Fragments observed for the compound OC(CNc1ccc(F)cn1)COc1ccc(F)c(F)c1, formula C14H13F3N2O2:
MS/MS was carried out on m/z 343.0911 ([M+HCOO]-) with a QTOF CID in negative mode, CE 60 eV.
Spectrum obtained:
productMz: 89.004; relInt: 22; id: C6HO- | productMz: 109.010; relInt: 7 | productMz: 129.016; relInt: 100; id: C6H3F2O-
